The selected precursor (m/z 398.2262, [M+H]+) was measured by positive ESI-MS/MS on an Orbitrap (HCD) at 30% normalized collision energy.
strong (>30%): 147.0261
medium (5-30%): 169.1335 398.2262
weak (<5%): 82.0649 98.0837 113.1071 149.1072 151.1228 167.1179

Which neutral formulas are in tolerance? C23H31N3OS (+0.4 ppm), C15H27N9O4 (+0.8 ppm), C18H31F4N3S (+3.6 ppm); 28 CHNOPSFCl formulas within 5 ppm. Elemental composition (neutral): C23H31N3OS. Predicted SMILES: C(C#CCN1CCN(C)CC1)OC1CCN(Cc2csc3ccccc23)CC1.
